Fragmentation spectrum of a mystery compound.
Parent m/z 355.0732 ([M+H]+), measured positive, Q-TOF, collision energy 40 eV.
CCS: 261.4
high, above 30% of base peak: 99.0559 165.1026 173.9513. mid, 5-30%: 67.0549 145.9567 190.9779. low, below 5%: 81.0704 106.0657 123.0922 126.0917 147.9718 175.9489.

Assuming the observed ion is [M+H]+, M is 355.0732 - 1.0073 = 354.0659 Da.
142 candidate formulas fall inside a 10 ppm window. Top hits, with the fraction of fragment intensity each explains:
C12H17Cl2FN4O3 -0.7 ppm, 99%
C9H13F2N6O5P +1.7 ppm, 99%
C15H16Cl2N4O2 +2.5 ppm, 99%
Tie-break: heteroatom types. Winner C15H16Cl2N4O2 (+2.5 ppm, RDBE 9); runner-up C12H17Cl2FN4O3 needs more element kinds.
Fragment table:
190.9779 C6H5Cl2N2O+, loss of C9H12N2O
173.9513 C6H2Cl2NO+, loss of C9H15N3O
165.1026 C9H13N2O+, loss of C6H4Cl2N2O
147.9718 C5H4Cl2N+, loss of C10H13N3O2
145.9567 C5H2Cl2N+, loss of C10H15N3O2
123.0922 C7H11N2+, loss of C8H6Cl2N2O2
99.0559 C4H7N2O+, loss of C11H10Cl2N2O
81.0704 C6H9+, loss of C9H8Cl2N4O2
67.0549 C5H7+, loss of C10H10Cl2N4O2
Product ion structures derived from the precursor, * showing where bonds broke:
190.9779 *NC(=O)c1c(Cl)cncc1Cl
173.9513 *C(=O)c1c(Cl)cncc1Cl
165.1026 *C1CCC(Cc2nnc(C)o2)C1
147.9718 *c1c(Cl)cncc1Cl
Our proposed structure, Cc1nnc(CC2CCC(NC(=O)c3c(Cl)cncc3Cl)C2)o1, matches the formula C15H16Cl2N4O2.
